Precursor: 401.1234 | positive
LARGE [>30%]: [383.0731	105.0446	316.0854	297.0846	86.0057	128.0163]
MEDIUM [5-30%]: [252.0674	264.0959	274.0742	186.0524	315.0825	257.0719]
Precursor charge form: [M+H]+. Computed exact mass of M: 400.1147. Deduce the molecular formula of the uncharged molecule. C20H15F3N4O2. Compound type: Trifluoromethylbenzenes. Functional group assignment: ketone; nitrile; urea; benzene ring; pyridine; trifluoromethyl. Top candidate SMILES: c1cc(C#N)ncc1C1NC(=O)N(c2cccc(C(F)(F)F)c2)C(C)=C1C(C)=O. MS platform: Orbitrap ID-X, MSn scans merged into one pseudo-MS2. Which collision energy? NCE 20/30/40/60 merged.
